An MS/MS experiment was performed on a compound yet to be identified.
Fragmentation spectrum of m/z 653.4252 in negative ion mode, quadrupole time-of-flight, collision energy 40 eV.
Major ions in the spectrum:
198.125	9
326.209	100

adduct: [2M-H]-
neutral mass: 327.2158
precursor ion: C32H57N6O8-
fragments: 326.209 C16H28N3O4-; 198.125 C9H16N3O2-
formula: C16H29N3O4
rdbe: 4
groups: carboxylic acid; amide; urea; piperidine
smiles: CCC(CC)(CC(=O)O)NC(=O)C1CCN(C(=O)N(C)C)CC1
